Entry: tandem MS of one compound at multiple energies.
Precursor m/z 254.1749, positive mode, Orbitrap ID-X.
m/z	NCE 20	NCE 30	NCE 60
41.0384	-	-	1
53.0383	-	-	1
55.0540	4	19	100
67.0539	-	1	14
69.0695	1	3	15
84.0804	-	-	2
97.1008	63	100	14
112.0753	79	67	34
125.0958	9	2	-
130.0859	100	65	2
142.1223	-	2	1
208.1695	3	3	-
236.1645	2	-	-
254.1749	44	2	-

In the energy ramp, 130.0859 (C6H12NO2+) starts as the base peak and 55.0540 (C4H7+) ends as it.
Question: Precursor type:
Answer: [M+H]+
Question: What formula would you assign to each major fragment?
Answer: 130.0859 C6H12NO2+, 112.0753 C6H10NO+, 97.1008 C7H13+, 69.0695 C5H9+, 67.0539 C5H7+, 55.0540 C4H7+
Question: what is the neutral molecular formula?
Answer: C14H23NO3
Question: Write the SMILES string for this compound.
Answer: N(C(=O)C1CCCCCC1)C1CCC(C(=O)O)C1
